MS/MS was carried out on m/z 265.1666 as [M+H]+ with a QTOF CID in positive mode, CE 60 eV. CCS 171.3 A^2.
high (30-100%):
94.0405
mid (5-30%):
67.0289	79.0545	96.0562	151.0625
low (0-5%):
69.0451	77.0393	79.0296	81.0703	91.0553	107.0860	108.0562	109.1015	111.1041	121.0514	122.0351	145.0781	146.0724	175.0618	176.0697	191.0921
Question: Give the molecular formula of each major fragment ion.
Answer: 151.0625 C6H7N4O+, 96.0562 C4H6N3+, 94.0405 C4H4N3+
Question: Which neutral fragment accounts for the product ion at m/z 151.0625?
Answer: C7H14O
Question: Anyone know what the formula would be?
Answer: C13H20N4O2
Question: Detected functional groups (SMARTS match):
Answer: amide, aniline nitrogen
Question: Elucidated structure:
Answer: CC1(C)CC(NC(=O)c2nccnc2N)C(C)(C)O1
